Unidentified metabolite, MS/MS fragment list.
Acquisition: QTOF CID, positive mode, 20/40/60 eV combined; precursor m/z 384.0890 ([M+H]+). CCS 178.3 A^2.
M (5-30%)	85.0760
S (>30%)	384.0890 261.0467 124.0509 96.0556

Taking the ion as [M+H]+, the neutral mass is 384.0890 - 1.0073 = 383.0817 Da.
Mass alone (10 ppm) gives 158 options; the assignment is C15H18ClN5O3S, error -0.4 ppm, RDBE 9.
The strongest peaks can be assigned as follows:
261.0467 C10H14ClN2O2S+, loss of C5H5N3O
124.0509 C5H6N3O+, loss of C10H13ClN2O2S
96.0556 C4H6N3+, loss of C11H13ClN2O3S
85.0760 C4H9N2+, loss of C11H10ClN3O3S
Assign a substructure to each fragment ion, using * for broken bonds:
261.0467 *N1CCN(S(=O)(=O)c2ccccc2Cl)CC1
124.0509 *C(=O)CCc1nnc[nH]1
96.0556 *CCc1nnc[nH]1
85.0760 *N1CCN(*)CC1
Everything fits 1-[4-(2-chlorobenzenesulfonyl)piperazin-1-yl]-3-(4H-1,2,4-triazol-3-yl)propan-1-one, C15H18ClN5O3S, SMILES O=C(CCc1nnc[nH]1)N1CCN(S(=O)(=O)c2ccccc2Cl)CC1.
